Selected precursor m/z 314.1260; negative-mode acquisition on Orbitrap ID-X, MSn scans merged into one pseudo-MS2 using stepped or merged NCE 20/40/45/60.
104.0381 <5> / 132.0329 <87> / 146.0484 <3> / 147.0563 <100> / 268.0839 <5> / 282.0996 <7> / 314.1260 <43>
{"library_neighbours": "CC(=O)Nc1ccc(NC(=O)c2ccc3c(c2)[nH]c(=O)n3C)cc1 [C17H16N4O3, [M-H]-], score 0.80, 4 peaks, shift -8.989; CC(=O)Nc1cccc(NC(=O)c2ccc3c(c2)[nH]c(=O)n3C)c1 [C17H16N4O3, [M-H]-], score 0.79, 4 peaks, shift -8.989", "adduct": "[M-H]-", "candidate_formulas": "C15H17N5O3 (+0.4 ppm), C13H19F2N5S (+1.1 ppm), C12H21ClF3N3O (+2.4 ppm), C10H26ClN5S2 (+4.6 ppm), C12H24ClF2N3S (-4.7 ppm); 19 CHNOPSFCl formulas within 5 ppm", "formula": "C15H17N5O3", "smiles": "COCCn1ccc(NC(=O)c2ccc3c(c2)[nH]c(=O)n3C)n1"}
